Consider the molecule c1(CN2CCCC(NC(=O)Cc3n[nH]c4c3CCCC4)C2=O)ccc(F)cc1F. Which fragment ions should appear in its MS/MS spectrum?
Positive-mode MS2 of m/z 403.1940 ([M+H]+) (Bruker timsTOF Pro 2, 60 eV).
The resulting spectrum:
81.0713 2
91.0556 2
107.0614 13
108.0815 4
121.0406 3
127.0364 100
135.0925 97
163.0877 51
196.0946 14
CCS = 194.1
